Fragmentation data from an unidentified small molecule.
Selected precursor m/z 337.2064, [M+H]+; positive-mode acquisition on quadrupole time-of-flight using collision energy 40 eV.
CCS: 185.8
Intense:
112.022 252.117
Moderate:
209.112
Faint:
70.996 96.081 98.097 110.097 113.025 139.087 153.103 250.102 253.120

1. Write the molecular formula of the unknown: C17H28N4OS
2. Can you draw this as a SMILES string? CC(C)=CCNC(=O)NCC1CCN(Cc2csc(C)n2)CC1
